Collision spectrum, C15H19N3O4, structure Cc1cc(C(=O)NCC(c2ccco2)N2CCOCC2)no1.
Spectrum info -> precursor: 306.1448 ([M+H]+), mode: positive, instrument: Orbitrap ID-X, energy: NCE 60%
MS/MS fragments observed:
| m/z | rel. int. |
|---|---|
| 201.0658 | 3 |
| 149.0707 | 5 |
| 136.0390 | 34 |
| 128.0339 | 100 |
| 121.0757 | 3 |
| 111.0437 | 3 |
| 110.0233 | 14 |
| 109.0519 | 22 |
| 108.0440 | 36 |
| 94.0284 | 3 |
| 93.0332 | 11 |
| 88.0754 | 13 |
| 84.0440 | 11 |
| 83.0488 | 12 |
| 81.0569 | 3 |
| 81.0332 | 11 |
| 80.0491 | 17 |
| 65.0383 | 14 |
| 53.0384 | 3 |
| 43.0177 | 11 |
